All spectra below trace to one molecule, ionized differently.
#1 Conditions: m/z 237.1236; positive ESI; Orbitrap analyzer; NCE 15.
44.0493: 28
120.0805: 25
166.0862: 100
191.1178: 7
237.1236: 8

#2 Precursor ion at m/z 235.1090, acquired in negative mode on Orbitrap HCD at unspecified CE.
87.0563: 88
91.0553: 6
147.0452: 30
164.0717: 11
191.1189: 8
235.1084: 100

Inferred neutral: 236.1163 from 237.1236 as [M+H]+; 236.1163 from 235.1090 as [M-H]-
Proposed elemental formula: C12H16N2O3
MS2 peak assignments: from the [M-H]- precursor, 191.1189 C11H15N2O-; 164.0717 C9H10NO2-; 147.0452 C9H7O2-; 91.0553 C7H7-; 87.0563 C3H7N2O-
Proposed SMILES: CC(N)C(=O)NC(Cc1ccccc1)C(=O)O
